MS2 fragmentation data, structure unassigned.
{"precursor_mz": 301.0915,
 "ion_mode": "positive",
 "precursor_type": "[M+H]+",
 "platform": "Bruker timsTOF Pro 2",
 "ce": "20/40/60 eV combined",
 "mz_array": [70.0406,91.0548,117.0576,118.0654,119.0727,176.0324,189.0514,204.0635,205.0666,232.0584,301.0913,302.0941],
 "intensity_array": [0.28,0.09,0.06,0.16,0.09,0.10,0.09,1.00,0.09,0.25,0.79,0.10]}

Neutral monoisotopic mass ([M+H]+): 301.0915 - 1.0073 = 300.0842 Da
How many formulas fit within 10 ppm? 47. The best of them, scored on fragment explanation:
C12H11F3N4O2 +2.7 ppm, 96%
C10H16N6OS2 +5.1 ppm, 96%
C7H12ClF3N8 +5.6 ppm, 96%
C15H10F2N4O +6.5 ppm, 96%
Equal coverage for C12H11F3N4O2 and C10H16N6OS2 in the MS/MS; the formula we report is C12H11F3N4O2 (+2.7 ppm, RDBE 8).
Taking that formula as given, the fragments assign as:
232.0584 C10H9F3NO2+, loss of C2H3N3
204.0635 C9H9F3NO+, loss of C3H3N3O
176.0324 C7H5F3NO+, loss of C5H7N3O
118.0654 C8H8N+, loss of C4H4F3N3O2
70.0406 C2H4N3+, loss of C10H8F3NO2
The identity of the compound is CC(C(=O)Nc1ccc(OC(F)(F)F)cc1)n1cncn1, formula C12H11F3N4O2.
